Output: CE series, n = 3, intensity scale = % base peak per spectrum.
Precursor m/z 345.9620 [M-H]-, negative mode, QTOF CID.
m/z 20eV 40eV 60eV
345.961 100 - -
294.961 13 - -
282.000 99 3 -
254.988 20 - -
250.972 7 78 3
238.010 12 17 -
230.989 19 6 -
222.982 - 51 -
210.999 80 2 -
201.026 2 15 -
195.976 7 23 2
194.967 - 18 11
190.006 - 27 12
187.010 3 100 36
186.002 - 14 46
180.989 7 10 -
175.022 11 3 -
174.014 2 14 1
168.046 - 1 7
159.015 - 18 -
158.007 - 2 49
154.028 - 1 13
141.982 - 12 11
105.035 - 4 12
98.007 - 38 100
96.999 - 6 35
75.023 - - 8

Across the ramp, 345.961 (C12H9ClNO5S2-) is the base peak at the low end and 98.007 (C4H4NS-) at the high end.
Q: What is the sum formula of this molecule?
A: C12H10ClNO5S2
Q: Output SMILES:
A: COc1cc(S(=O)(=O)Nc2ccsc2)c(Cl)cc1C(=O)O
